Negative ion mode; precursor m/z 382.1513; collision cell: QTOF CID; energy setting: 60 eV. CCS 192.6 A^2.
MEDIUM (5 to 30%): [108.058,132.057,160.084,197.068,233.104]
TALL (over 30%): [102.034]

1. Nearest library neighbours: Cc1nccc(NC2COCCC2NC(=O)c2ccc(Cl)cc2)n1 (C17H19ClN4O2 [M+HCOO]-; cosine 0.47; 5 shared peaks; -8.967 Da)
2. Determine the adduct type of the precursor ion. [M+HCOO]-
3. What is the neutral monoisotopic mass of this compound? 337.1539
4. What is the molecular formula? C18H19N5O2
5. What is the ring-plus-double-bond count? 12
6. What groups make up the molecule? amide; nitrile; benzene ring; pyrimidine
7. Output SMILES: Cc1nccc(NC2COCCC2NC(=O)c2ccc(C#N)cc2)n1
